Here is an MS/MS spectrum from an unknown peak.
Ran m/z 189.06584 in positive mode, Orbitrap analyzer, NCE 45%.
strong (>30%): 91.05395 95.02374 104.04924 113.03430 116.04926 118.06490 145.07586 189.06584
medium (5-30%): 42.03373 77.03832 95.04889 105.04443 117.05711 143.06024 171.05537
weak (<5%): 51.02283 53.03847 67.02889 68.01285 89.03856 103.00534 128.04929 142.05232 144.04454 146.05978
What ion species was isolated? [M+H]+
Best-fit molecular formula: C10H8N2O2
Top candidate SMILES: O=C(O)c1cncn1-c1ccccc1
Name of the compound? 1-phenyl-1H-imidazole-5-carboxylic acid
